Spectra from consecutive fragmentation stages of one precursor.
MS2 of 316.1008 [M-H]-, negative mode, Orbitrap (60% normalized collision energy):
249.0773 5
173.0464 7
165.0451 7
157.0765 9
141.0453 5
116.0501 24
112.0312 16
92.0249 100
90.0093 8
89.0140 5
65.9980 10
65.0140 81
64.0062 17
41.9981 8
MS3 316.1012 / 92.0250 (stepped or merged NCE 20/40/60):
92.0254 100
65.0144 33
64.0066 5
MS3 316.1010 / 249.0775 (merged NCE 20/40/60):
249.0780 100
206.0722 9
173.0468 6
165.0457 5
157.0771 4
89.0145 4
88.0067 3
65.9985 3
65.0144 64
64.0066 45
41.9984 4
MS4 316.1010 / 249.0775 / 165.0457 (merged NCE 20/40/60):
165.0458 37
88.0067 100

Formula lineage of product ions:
C15H12F2N5O-, minus C11H10F2N2O gives C4H2N3-
C15H12F2N5O-, minus CH3F2N gives C14H9N4O-, minus C3H4N2O gives C11H5N2-
Anyone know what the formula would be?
C15H13F2N5O
Structure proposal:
Cc1nn(-c2ccccc2)cc1C(=O)Nc1cnn(C(F)F)c1
